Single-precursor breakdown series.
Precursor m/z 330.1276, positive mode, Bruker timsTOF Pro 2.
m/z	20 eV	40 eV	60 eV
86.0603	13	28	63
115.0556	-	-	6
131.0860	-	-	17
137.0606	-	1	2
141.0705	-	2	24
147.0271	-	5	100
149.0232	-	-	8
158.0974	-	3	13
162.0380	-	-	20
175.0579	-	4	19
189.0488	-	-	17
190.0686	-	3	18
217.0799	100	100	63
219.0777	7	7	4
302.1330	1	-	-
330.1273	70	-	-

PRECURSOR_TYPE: [M+H]+
Write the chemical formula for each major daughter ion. 217.0799 C12H13N2S+, 189.0488 C10H9N2S+, 86.0603 C4H8NO+
Give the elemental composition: C17H19N3O2S
Compound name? N-[4-(2,3-dihydro-1H-inden-5-yl)-1,3-thiazol-2-yl]morpholine-3-carboxamide
Please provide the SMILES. O=C(Nc1nc(-c2ccc3c(c2)CCC3)cs1)C1COCCN1
